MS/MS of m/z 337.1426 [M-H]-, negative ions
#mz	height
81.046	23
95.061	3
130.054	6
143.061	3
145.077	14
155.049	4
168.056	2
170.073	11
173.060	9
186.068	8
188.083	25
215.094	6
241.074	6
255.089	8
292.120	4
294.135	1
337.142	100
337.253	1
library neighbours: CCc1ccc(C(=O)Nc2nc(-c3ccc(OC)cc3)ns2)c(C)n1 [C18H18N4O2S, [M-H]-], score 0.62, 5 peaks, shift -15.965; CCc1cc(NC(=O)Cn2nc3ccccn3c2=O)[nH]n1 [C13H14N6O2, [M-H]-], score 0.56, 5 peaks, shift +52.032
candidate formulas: C17H18N6O2 (+2.2 ppm), C13H23FN2O7 (+2.8 ppm), C16H23ClN4O2 (-3.2 ppm), C18H23FO5 (-9.1 ppm); 55 CHNOPSFCl formulas within 10 ppm
formula: C17H18N6O2
smiles: CCn1cc(C(=O)Nc2cc(C(N)=O)ccc2-n2cc(C)cn2)cn1
instrument: Bruker timsTOF Pro 2
collision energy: stepped 20/40/60 eV
ccs: 185.8
